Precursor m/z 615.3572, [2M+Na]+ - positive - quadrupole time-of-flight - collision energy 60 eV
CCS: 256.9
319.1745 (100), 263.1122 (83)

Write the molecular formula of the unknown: C14H24N4O3. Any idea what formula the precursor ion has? C28H48N8NaO6+. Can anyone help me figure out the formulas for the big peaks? 319.1745 C14H24N4NaO3+; 263.1122 C10H16N4NaO3+. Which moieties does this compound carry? amide; methoxy. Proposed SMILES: COCCC1(NC(=O)c2ncn(C(C)(C)C)n2)CCOC1.
